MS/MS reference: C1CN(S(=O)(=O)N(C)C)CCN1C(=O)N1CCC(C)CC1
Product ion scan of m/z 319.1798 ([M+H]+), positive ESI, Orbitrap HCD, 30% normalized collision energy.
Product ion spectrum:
**30-100%** 126.0909
**5-30%** 55.0540, 83.0852
**0-5%** 72.0440, 180.9840, 274.1223
